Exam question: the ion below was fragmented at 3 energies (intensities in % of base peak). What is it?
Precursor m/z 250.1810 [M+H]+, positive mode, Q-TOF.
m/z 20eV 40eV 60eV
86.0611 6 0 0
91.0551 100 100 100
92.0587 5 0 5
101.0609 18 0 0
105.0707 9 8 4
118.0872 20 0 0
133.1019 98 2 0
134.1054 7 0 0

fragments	133.1019 C10H13+; 118.0872 C5H12NO2+; 101.0609 C5H9O2+; 91.0551 C7H7+
formula	C15H23NO2
smiles	COC(C)CC(=O)NC(c1ccccc1)C(C)C
name	3-methoxy-N-(2-methyl-1-phenylpropyl)butanamide
